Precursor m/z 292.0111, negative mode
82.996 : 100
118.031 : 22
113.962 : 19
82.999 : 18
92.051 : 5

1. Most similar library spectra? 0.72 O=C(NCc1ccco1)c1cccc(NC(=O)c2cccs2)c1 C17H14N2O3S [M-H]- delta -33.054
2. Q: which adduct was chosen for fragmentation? [M-H]-
3. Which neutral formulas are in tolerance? C9H8FNO9 (+0.2 ppm), C13H11NO3S2 (+1.2 ppm), C10H12FNO4S2 (-2.7 ppm), C13H8FNO4S (+8.8 ppm); 55 CHNOPSFCl formulas within 10 ppm
4. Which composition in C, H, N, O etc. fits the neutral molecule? C13H11NO3S2
5. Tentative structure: CSc1ccsc1C(=O)Nc1ccc(C(=O)O)cc1
6. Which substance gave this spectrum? 4-[3-(methylsulfanyl)thiophene-2-amido]benzoic acid
7. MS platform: Bruker timsTOF Pro 2
8. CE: 60 eV
9. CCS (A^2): 165.0
